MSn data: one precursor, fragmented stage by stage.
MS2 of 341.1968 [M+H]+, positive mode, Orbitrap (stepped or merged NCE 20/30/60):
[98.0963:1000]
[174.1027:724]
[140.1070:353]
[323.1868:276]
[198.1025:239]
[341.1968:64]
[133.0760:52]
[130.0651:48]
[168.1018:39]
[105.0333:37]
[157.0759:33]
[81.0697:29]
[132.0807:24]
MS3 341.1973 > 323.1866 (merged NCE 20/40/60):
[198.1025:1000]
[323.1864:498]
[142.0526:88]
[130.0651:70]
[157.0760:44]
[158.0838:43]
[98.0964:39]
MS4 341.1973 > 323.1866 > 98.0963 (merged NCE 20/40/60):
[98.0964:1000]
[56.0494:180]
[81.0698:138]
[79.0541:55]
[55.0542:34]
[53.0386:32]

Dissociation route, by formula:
C19H25N4O2+ -(H2O)-> C19H23N4O+ -(C13H11N3O)-> C6H12N+
1. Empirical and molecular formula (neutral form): C19H24N4O2
2. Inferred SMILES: CC(=O)NC1(C(=O)Nc2cc(C)n(-c3ccccc3)n2)CCCCC1
